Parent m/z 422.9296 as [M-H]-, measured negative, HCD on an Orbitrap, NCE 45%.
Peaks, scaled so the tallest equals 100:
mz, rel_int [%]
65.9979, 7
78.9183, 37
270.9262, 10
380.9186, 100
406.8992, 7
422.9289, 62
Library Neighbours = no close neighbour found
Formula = C17H11BrCl2N2O2
Fragments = 406.8992 C16H6BrCl2N2O2-, 380.9186 C15H8BrCl2N2O-, 270.9262 C9H5BrClN2O-, 78.9183 Br-
Diagnostic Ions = 78.9183 = bromide
Smiles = CC(=O)c1c(Nc2ccc(Cl)cc2)[nH]c2c(Br)ccc(Cl)c2c1=O
